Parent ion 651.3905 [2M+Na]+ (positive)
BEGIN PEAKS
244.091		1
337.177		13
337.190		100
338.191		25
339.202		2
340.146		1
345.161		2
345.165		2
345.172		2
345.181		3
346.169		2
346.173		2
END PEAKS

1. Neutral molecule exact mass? 314.1994
2. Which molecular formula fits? C19H26N2O2
3. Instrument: Bruker timsTOF Pro 2
4. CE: 20 eV
5. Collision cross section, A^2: 249.2
